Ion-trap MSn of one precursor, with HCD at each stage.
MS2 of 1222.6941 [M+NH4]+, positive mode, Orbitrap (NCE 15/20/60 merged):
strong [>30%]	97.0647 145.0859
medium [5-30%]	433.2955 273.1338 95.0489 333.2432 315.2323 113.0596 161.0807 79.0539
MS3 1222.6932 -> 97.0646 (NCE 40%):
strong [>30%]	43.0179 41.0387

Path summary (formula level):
C60H104NO24+ -(C54H95NO23)-> C6H9O+
FORMULA: C60H100O24
CLASS: Steroids and steroid derivatives / Steroidal glycosides
SMILES: CC=C(C)C(=O)OC(C)C1CCC2(O)C3CCC4CC(OC5CC(OC)C(OC6CC(OC)C(OC7CC(OC)C(OC8OC(C)C(OC9OC(CO)C(O)C(O)C9O)C(OC)C8O)C(C)O7)C(C)O6)C(C)O5)CCC4(C)C3C(O)C(O)C12C
